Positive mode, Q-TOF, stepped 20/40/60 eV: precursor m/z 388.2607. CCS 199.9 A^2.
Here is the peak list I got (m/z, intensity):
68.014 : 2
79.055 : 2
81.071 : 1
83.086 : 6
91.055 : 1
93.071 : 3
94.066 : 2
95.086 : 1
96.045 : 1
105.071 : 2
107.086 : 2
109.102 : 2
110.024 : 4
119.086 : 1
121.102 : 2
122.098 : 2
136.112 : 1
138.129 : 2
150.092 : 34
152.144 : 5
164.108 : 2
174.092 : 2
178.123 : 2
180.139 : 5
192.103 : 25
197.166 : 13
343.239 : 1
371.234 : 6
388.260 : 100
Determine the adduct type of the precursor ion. [M+H]+. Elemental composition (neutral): C22H33N3O3. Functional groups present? amide, piperidine. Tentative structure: C1CN(C(=O)c2c(C3CCCCC3)noc2C)CC2CCC(CC(N)=O)CC12.
